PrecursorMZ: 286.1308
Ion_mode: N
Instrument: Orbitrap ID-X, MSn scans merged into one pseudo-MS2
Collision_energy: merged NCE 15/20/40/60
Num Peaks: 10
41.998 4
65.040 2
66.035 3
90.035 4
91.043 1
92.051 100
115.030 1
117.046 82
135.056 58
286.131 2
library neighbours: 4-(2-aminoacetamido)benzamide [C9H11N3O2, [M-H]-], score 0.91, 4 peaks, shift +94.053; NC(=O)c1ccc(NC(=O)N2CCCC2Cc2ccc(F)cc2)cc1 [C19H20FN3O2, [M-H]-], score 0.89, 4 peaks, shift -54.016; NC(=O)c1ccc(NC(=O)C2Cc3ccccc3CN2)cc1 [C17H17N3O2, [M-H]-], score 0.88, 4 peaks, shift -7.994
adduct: [M-H]-
formula: C14H17N5O2
precursor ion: C14H16N5O2-
smiles: Cc1cc(CNC(=O)Nc2ccc(C(N)=O)cc2)n(C)n1
